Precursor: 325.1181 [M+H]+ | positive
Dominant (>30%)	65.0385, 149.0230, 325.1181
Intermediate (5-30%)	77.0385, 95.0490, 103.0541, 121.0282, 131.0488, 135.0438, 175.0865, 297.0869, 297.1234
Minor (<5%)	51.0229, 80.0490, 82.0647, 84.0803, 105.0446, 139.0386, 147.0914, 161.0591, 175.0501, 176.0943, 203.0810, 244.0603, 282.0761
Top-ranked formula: C18H16N2O4. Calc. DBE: 12. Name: 2-Oxo-4-piperidino-6-(1,3-benzodioxole-5-yl)-2H-pyran-3-carbonitrile. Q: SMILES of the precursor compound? N#Cc1c(N2CCCCC2)cc(-c2ccc3c(c2)OCO3)oc1=O. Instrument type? Orbitrap ID-X, MSn scans merged into one pseudo-MS2. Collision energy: merged NCE 20/40/45/60.
